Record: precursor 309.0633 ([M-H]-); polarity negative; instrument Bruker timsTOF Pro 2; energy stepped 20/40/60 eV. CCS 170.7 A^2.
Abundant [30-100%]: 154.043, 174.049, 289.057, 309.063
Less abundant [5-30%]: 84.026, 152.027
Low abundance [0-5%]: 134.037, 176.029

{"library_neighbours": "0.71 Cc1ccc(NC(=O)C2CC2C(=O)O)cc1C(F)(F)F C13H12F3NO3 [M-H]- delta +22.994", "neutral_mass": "310.0700", "candidate_formulas": "C13H12F2N4OS (+1.9 ppm), C9H16Cl2N6O2 (-1.9 ppm), C14H15ClN2O4 (-4.7 ppm), C10H10F4N4O3 (+5.4 ppm), C13H9F3N4O2 (+9.1 ppm); 64 CHNOPSFCl formulas within 10 ppm", "formula": "C13H12F2N4OS", "fragments": "289.057 C13H10FN4OS-", "smiles": "O=C(Nc1nc(-c2ccccc2)ns1)N1CCC(F)(F)C1"}
